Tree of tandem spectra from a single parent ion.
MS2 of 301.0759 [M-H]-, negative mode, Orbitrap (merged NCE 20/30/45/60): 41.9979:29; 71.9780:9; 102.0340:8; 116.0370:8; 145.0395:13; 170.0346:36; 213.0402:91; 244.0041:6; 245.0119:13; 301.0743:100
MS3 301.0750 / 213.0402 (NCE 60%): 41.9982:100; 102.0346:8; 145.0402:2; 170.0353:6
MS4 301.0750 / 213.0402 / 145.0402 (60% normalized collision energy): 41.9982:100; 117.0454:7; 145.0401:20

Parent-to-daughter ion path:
C14H13N4O2S-, minus C4H8S gives C10H5N4O2-
FORMULA	C14H14N4O2S
SMILES	CCCCSc1nc(=O)c2nc3ccccc3c(=O)n2[nH]1
